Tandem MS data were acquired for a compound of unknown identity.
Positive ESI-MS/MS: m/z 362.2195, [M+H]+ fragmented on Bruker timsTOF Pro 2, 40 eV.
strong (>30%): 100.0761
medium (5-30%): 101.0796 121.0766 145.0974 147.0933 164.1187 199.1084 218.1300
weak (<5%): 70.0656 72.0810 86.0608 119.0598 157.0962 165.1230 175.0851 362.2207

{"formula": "C18H27N5O3", "smiles": "C1COC(C(=O)NCCC(=O)N2CCN(c3ccccn3)CC2)CN1C"}
